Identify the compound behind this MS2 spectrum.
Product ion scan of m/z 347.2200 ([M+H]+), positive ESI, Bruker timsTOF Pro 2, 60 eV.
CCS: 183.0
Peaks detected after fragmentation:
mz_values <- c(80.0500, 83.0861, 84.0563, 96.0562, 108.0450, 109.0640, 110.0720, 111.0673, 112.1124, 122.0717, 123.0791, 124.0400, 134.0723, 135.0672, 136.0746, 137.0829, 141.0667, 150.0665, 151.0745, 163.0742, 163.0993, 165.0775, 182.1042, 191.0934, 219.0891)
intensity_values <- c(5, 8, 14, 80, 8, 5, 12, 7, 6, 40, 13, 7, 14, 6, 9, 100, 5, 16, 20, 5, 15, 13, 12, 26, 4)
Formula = C17H26N6O2
Smiles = Cc1nnc2n1CC(C(N)=O)N(C(=O)C1CN(C3CCCCC3)C1)C2
